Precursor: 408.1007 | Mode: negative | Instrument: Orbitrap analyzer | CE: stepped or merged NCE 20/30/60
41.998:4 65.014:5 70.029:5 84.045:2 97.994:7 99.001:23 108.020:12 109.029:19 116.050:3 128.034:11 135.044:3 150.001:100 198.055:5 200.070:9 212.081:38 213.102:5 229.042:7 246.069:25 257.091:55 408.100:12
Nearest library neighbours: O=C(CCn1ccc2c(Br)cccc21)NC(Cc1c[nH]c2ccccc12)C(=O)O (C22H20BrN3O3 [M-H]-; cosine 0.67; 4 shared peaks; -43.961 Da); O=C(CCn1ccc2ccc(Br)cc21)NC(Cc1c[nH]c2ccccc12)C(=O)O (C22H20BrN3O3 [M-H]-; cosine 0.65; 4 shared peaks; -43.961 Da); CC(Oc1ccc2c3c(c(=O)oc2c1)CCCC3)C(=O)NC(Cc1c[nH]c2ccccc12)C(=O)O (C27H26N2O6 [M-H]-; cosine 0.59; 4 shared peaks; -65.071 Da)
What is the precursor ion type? [M-H]-
State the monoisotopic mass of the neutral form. 409.1096
Deduce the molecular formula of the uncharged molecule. C21H19N3O4S
Which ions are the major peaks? 257.091 C14H13N2O3-, 150.001 C7H4NOS-, 128.034 C5H6NO3-
